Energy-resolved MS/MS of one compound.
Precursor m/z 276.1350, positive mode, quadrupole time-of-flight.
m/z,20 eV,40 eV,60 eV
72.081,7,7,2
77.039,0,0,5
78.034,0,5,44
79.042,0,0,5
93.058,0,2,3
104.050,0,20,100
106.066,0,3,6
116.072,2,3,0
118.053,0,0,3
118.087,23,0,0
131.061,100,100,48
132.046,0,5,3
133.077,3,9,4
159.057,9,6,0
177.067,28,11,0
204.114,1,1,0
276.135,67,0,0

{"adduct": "[M+H]+", "fragments": "131.061 C8H7N2+; 118.087 C5H12NO2+; 78.034 C5H4N+", "formula": "C14H17N3O3", "smiles": "CCN(C(=O)Cc1cnn2ccccc12)C(C)C(=O)O"}
